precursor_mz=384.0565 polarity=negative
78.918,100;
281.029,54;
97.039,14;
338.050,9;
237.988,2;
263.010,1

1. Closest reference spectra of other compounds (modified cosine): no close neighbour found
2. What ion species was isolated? [M+HCOO]-
3. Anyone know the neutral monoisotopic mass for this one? 339.0582
4. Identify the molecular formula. C14H18BrN3O2
5. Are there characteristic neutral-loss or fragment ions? 78.918 = bromide
6. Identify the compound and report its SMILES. Brc1ccc(CC)c(C(=O)N2CC(NC(=O)NC)C2)c1
7. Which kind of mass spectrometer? Bruker timsTOF Pro 2
8. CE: 40 eV
9. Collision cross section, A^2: 195.8
